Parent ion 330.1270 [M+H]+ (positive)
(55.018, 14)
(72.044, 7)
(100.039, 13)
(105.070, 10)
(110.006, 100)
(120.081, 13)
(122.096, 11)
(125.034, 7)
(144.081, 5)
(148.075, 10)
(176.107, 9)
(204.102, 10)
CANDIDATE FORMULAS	C17H19N3O2S (-0.2 ppm), C10H19N9S2 (-2.3 ppm), C13H22ClF2NO4 (-2.5 ppm), C12H22F3N3S2 (-3.0 ppm), C10H22ClFN5O2P (+4.1 ppm); 26 CHNOPSFCl formulas within 5 ppm
FORMULA	C17H19N3O2S
GROUPS	amide; benzene ring; thiophene
SMILES	c1ccsc1C=NNC(=O)CCC(=O)Nc1ccc(C)c(C)c1
INSTRUMENT	Orbitrap ID-X
COLLISION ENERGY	NCE 60
